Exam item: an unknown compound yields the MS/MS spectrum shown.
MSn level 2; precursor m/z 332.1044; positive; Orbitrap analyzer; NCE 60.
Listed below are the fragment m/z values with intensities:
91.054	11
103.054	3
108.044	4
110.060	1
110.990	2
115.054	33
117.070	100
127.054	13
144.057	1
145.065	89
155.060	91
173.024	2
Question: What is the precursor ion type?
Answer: [M+H]+
Question: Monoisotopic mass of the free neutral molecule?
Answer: 331.0975
Question: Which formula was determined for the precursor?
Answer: C18H19ClNO3+
Question: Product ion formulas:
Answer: 145.065 C10H9O+; 127.054 C10H7+; 117.070 C9H9+; 115.054 C9H7+; 103.054 C8H7+; 91.054 C7H7+
Question: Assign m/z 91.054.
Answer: C7H7+
Question: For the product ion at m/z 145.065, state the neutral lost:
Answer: C8H10ClNO2
Question: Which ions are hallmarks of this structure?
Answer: 91.054 = benzyl/tropylium
Question: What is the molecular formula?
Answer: C18H18ClNO3
Question: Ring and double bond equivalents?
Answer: 10
Question: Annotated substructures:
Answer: amide, methoxy, benzene ring, aryl chloride
Question: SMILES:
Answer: COc1cc(NC(=O)C2CC2c2ccccc2)c(OC)cc1Cl
